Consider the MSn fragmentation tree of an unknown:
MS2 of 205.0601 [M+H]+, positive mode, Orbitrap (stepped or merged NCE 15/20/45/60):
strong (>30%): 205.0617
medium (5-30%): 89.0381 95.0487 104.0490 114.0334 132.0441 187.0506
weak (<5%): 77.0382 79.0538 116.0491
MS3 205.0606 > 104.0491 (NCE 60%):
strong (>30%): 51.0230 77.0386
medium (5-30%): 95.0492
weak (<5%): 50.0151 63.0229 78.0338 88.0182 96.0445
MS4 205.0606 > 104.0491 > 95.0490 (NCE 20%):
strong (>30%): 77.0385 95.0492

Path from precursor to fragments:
C10H9N2O3+ -(C3H3NO3)-> C7H6N+
formula	C10H8N2O3
smiles	O=C(O)C1=NNC(=O)C1c1ccccc1
name	5-oxo-4-phenyl-4,5-dihydro-1H-pyrazole-3-carboxylic acid
